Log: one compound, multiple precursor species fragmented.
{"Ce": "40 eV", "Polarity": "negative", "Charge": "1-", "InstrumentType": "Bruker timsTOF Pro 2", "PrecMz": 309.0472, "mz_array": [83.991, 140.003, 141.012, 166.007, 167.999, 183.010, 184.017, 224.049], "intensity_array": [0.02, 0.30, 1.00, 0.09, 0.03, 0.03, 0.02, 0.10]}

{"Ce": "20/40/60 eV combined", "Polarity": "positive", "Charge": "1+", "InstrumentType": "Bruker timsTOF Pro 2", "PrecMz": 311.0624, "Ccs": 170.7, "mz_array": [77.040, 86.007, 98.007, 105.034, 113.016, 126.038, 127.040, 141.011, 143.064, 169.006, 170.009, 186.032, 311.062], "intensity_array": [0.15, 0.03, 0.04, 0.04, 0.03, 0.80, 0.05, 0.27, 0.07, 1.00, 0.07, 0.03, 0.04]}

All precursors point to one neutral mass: 310.0545 from 309.0472 as [M-H]-; 310.0551 from 311.0624 as [M+H]+.
FORMULA: C14H15ClN2O2S
FRAGMENTS: from the [M+H]+ precursor, 143.064 C6H11N2S+, 141.011 C7H6ClO+, 126.038 C6H8NS+, 105.034 C7H5O+, 77.040 C6H5+
SMILES: c1cnc(C(C)(C)NC(=O)c2cc(Cl)c(O)cc2C)s1
